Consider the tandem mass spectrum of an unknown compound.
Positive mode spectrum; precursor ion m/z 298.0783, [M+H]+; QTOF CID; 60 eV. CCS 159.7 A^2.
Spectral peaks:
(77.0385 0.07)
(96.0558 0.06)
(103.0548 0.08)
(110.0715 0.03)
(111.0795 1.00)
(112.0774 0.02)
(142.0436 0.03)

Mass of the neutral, [M+H]+ basis: 298.0783 - 1.0073 = 297.0710 Da
Of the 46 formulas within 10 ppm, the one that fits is C13H16ClN3OS (+2.6 ppm, RDBE 7).
Peak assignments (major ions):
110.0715 C5H8N3+, loss of C8H9ClOS
103.0548 C8H7+, loss of C5H10ClN3OS
96.0558 C4H6N3+, loss of C9H11ClOS
77.0385 C6H5+, loss of C7H12ClN3OS; phenyl
Product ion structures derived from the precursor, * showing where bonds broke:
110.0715 *Cc1nnc(C)n1C
103.0548 *c1ccccc1C(*)C
96.0558 *c1nnc(C)n1C
77.0385 *c1ccccc1*
Assigned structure Cc1nnc(CS(=O)C(C)c2ccccc2Cl)n1C; molecular formula C13H16ClN3OS.
